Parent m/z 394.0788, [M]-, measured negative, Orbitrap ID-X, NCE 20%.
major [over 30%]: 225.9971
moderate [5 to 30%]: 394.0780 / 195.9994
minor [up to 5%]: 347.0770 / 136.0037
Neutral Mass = 394.0788
Formula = C18H12N5O6
Fragments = 225.9971 C6H2N4O6-, 195.9994 C6H2N3O5-
Class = Benzenoids > Benzene and substituted derivatives > Nitrobenzenes
Groups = aniline nitrogen, nitro, benzene ring
Name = 1,1-Diphenyl-2-picrylhydrazyl
Smiles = O=[N+]([O-])c1cc([N+](=O)[O-])c([N]N(c2ccccc2)c2ccccc2)c([N+](=O)[O-])c1
